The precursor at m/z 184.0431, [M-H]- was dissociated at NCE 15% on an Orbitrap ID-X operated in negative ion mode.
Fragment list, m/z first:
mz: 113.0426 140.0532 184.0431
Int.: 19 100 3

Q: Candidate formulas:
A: C5H9F2NO4 (+2.2 ppm), C8H11NO2S (-3.6 ppm), C6H5F2N5 (-5.0 ppm)
Q: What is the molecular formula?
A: C8H11NO2S
Q: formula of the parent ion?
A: C8H10NO2S-
Q: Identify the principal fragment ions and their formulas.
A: 140.0532 C7H10NS-
Q: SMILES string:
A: CC(C)(C)c1ncsc1C(=O)O
